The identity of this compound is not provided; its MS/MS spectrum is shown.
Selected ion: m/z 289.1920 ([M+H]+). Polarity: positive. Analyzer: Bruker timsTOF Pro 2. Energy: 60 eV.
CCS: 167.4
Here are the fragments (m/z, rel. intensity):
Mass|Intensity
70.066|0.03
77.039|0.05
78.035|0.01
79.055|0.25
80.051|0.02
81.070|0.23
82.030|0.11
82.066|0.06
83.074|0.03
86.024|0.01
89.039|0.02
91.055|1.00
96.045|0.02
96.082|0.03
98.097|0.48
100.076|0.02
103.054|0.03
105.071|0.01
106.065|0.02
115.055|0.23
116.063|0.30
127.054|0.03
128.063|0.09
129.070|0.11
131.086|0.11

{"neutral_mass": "288.1838", "precursor_ion": "C17H25N2O2+", "diagnostic_ions": "91.055 = benzyl/tropylium; 77.039 = phenyl", "formula": "C17H24N2O2", "rdbe": "7", "smiles": "CC1CC(O)CN(C(=O)NCC2CC2c2ccccc2)C1"}
